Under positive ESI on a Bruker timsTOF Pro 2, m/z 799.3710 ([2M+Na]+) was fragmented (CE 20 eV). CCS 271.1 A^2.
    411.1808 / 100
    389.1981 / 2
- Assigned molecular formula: C20H25FN4O3
